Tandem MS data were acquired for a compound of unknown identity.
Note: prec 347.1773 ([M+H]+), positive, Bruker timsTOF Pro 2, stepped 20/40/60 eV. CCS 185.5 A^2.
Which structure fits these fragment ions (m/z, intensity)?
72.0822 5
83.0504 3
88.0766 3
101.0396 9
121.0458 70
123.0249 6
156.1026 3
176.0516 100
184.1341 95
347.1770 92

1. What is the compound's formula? C19H23FN2O3
2. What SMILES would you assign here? Fc1ccc(-c2cnc(CN3CCOCC4(CCOCC4)C3)o2)cc1
